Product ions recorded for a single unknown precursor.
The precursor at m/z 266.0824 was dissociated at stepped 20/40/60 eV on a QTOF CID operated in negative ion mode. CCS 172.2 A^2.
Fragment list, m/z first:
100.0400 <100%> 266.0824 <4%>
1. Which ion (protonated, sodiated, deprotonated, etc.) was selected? [M-H]-
2. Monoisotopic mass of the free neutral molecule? 267.0907
3. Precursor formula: C13H13FNO4-
4. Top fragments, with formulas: 100.0400 C4H6NO2-
5. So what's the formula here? C13H14FNO4
6. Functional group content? carboxylic acid, amide, methoxy, benzene ring, aryl fluoride
7. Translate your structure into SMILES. COc1ccc(CC(=O)NC2(C(=O)O)CC2)cc1F
